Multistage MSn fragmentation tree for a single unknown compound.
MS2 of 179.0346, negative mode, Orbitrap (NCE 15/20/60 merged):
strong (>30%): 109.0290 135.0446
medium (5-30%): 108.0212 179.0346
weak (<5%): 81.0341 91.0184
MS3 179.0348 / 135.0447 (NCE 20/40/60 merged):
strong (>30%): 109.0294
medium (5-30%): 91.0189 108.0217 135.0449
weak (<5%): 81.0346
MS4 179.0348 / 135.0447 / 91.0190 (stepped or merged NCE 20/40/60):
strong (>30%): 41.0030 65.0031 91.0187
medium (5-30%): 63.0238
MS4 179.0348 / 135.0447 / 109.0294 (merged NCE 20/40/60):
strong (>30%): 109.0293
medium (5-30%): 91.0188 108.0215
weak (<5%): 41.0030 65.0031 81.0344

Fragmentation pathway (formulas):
C9H7O4-, minus CO2 gives C8H7O2-, minus C2H4O gives C6H3O-
C9H7O4-, minus CO2 gives C8H7O2-, minus C2H2 gives C6H5O2-
Precursor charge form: [M-H]-. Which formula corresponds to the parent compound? C9H8O4. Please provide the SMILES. O=C(O)C1COc2ccccc2O1.
